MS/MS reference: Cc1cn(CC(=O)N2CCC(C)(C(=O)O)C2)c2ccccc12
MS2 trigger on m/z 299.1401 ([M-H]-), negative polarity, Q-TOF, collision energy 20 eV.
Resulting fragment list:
strong (>30%): 128.0719 255.1509 299.1407
weak (<5%): 269.1294
Collision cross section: 178.9
